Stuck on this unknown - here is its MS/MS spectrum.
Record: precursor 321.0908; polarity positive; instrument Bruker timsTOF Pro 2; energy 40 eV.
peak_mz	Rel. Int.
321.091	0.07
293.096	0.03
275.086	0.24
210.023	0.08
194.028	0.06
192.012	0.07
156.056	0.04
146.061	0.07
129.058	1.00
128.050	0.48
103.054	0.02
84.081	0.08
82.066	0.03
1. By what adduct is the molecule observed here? [M+H]+
2. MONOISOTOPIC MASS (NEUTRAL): 320.0831
3. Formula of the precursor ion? C15H17N2O4S+
4. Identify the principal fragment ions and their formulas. 275.086 C14H15N2O2S+, 194.028 C9H8NO2S+, 192.012 C9H6NO2S+, 129.058 C9H7N+, 128.050 C9H6N+, 84.081 C5H10N+, 82.066 C5H8N+
5. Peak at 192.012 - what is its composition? C9H6NO2S+
6. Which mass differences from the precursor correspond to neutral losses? CH2O2 (formic acid (or H2O + CO)) to 275.086
7. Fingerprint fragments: 84.081 = tetrahydropyridinium (piperidine type)
8. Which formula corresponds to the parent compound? C15H16N2O4S
9. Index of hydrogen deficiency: 9
10. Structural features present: carboxylic acid; sulfonamide; benzene ring; pyridine; piperidine
11. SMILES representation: O=C(O)C1CCCCN1S(=O)(=O)c1cccc2ccncc12
12. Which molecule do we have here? 1-(isoquinoline-8-sulfonyl)piperidine-2-carboxylic acid
